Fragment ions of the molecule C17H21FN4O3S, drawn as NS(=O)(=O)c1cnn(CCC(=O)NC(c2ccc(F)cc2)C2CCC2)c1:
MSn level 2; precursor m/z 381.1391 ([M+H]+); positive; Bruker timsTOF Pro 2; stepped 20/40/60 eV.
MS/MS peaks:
> 83.030/33
> 109.045/999 "C7H6F+"
> 163.093/508 "C11H12F+"
> 202.029/65
> 219.055/41 "C6H11N4O3S+"
